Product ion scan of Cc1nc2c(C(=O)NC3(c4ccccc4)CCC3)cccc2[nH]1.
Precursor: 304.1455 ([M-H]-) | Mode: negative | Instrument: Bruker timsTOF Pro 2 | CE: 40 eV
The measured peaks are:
High (over 30%) | 131.062 [C8H7N2-],173.072,276.114 [C17H14N3O-]
Mid (5 to 30%) | 130.054 [C8H6N2-],258.103 [C17H12N3-]
Low (up to 5%) | 156.056 [C9H6N3-],233.109
CCS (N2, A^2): 177.3
